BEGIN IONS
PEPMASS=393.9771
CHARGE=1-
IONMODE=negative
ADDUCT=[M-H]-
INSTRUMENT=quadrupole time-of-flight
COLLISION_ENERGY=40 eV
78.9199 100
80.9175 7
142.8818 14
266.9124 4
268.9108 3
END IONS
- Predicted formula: C13H15BrFNO5S
- Functional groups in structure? carboxylic acid, methoxy, sulfonamide, benzene ring, pyrrolidine, aryl fluoride, aryl bromide
- Annotation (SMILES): COc1ccc(Br)c(S(=O)(=O)N2C(C)CCC2C(=O)O)c1F
- Identified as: (2S,5S)-1-(6-bromo-2-fluoro-3-methoxybenzenesulfonyl)-5-methylpyrrolidine-2-carboxylic acid
